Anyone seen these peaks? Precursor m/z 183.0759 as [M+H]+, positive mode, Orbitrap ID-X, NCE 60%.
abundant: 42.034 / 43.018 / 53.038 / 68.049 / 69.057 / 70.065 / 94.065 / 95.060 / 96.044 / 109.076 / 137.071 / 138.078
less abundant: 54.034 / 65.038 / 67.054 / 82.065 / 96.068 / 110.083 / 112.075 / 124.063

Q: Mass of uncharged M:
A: 182.0691
Q: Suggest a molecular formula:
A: C8H10N2O3
Q: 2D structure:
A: Cc1nc(=O)[nH]c(C)c1CC(=O)O
